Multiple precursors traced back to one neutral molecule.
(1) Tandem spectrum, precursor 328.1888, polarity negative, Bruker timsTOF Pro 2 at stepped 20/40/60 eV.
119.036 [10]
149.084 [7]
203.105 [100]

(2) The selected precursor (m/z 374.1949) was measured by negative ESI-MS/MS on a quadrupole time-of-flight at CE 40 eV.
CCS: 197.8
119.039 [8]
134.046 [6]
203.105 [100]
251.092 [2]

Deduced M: 329.1961 from 328.1888 as [M-H]-, 329.1967 from 374.1949 as [M+HCOO]-.
- Candidate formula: C16H23N7O
- What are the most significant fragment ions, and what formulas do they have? from the [M-H]- precursor, 203.105 C9H11N6-, 119.036 C5H3N4-
- Tentative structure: O=C(NC1CCCCC1)N1CCN(c2ccc3nncn3n2)CC1
